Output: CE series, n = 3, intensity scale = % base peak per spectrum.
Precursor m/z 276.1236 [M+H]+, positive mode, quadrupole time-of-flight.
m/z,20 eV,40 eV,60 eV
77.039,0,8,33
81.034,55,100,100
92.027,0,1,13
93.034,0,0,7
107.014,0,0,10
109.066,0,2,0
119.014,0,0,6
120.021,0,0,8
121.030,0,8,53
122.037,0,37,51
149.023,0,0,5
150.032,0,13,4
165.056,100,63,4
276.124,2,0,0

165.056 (C9H9O3+) is most intense at low collision energy but is overtaken by 81.034 (C5H5O+) at high collision energy.
Can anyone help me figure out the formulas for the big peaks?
165.056 C9H9O3+; 122.037 C7H6O2+; 121.030 C7H5O2+; 92.027 C6H4O+; 81.034 C5H5O+; 77.039 C6H5+
Based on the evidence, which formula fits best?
C15H17NO4
Putative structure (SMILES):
COc1cccc(C(=O)N(C)Cc2ccco2)c1OC
